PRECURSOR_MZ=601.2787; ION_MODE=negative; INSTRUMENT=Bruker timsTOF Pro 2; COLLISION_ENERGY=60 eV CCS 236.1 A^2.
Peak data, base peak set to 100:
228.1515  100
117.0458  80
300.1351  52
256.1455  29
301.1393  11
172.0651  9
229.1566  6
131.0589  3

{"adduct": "[2M-H]-", "formula": "C16H19N3O3", "smiles": "Cc1nc(C(=O)N2CCCC(CCC(=O)O)C2)ccc1C#N"}
